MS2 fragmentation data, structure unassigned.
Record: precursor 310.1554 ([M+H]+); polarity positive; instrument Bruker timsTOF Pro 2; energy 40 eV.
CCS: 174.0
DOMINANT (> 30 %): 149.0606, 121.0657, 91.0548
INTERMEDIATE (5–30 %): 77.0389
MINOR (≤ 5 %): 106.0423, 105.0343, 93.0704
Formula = C18H19N3O2
Smiles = c1cc(C(=O)N(CCC#N)Cc2ccccn2)cc(OC)c1C
Name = N-(2-cyanoethyl)-3-methoxy-4-methyl-N-[(pyridin-2-yl)methyl]benzamide
